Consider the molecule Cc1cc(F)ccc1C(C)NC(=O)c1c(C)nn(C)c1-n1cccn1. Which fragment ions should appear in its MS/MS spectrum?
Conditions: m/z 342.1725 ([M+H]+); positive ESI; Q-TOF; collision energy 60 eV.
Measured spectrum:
115.0550:100 137.0771:56[C9H10F+] 91.0547:56[C7H7+] 189.0783:48[C9H9N4O+] 117.0705:48 135.0619:20[C9H8F+] 109.0454:16[C7H6F+] 162.0669:14[C8H8N3O+] 122.0532:8[C8H7F+] 134.0718:6[C7H8N3+] 133.0440:5[C9H6F+] 174.0539:5[C8H6N4O+] 93.0454:5 118.0533:4 132.0565:4 161.0824:4[C8H9N4+] 119.0610:4 111.0609:4[C7H8F+] 107.0610:3 148.0511:3
Ion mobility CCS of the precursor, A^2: 180.7
